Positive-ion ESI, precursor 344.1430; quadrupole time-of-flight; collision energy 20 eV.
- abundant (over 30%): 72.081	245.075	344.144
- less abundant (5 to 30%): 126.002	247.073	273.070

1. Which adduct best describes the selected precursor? [M+H]+
2. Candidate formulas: C18H21N3O2S (+0.8 ppm), C16H23FNO4P (+2.5 ppm), C13H16F3N7O (-3.3 ppm), C17H26ClNO2S (-4.5 ppm), C12H23F2N3O4S (-5.9 ppm); 59 CHNOPSFCl formulas within 10 ppm
3. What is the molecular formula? C18H21N3O2S
4. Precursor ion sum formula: C18H22N3O2S+
5. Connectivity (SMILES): Cc1ncsc1C(=O)NC(Cc1ccccc1)C(=O)N1CCCC1
6. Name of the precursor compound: 4-methyl-N-[1-oxo-3-phenyl-1-(pyrrolidin-1-yl)propan-2-yl]-1,3-thiazole-5-carboxamide
